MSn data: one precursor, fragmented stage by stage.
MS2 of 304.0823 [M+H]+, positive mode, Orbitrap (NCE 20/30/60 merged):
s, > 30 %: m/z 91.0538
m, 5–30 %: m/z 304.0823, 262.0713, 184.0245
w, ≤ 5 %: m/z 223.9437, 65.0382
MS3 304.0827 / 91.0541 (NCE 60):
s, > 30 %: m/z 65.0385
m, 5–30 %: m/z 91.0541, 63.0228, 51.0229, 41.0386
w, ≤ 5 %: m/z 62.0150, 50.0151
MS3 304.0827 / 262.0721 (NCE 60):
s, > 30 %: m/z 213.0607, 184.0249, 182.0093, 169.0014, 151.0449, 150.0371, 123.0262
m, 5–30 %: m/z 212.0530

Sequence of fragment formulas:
C16H18NOS2+, minus C9H11NOS2 gives C7H7+
C16H18NOS2+, minus C2H2O gives C14H16NS2+
{"formula": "C16H17NOS2", "smiles": "CSc1cc(C)n(Cc2ccccc2)c(=S)c1C(C)=O"}
